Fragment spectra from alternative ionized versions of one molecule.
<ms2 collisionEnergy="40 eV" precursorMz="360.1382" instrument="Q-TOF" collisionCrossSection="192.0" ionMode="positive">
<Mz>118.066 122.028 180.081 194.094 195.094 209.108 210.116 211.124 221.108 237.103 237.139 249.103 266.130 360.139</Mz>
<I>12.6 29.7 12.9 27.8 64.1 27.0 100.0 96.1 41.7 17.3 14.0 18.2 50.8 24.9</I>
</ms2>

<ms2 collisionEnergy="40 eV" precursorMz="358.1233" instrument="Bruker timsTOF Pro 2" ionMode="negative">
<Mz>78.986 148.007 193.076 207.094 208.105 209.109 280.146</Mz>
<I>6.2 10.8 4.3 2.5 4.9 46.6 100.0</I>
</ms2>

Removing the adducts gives 359.1309 from 360.1382 as [M+H]+; 359.1306 from 358.1233 as [M-H]-.
1. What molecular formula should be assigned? C18H21N3O3S
2. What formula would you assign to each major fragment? from the [M+H]+ precursor, 266.130 C16H16N3O+, 221.108 C15H13N2+, 211.124 C14H15N2+, 209.108 C14H13N2+, 122.028 C3H8NO2S+
3. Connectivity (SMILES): CC(NS(C)(=O)=O)C(=O)Nc1ccc(N2CCc3ccccc32)cc1
